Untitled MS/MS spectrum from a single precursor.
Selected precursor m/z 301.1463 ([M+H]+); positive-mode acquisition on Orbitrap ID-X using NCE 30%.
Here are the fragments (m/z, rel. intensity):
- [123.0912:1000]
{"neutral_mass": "300.1386", "precursor_ion": "C16H18FN4O+", "formula": "C16H17FN4O", "smiles": "Cc1cc(C)n(C(C)c2nc(-c3ccc(F)c(C)c3)no2)n1"}
